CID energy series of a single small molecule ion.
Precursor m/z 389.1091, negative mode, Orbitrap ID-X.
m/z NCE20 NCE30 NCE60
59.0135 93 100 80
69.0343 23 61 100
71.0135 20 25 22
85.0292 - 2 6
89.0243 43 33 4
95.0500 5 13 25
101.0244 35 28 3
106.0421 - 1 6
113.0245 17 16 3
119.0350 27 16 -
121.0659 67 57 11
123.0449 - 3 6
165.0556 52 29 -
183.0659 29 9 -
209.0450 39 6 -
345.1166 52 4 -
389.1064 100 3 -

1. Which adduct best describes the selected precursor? [M-H]-
2. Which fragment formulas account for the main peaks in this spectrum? 209.0450 C10H9O5-, 183.0659 C9H11O4-, 165.0556 C9H9O3-, 121.0659 C8H9O-, 119.0350 C4H7O4-, 113.0245 C5H5O3-, 101.0244 C4H5O3-, 95.0500 C6H7O-
3. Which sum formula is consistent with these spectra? C16H22O11
4. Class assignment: Prenol lipids / Terpene glycosides
5. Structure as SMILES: C=CC1C(OC2OC(CO)C(O)C(O)C2O)OC=C(C(=O)O)C1CC(=O)O
6. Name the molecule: Secologanoside
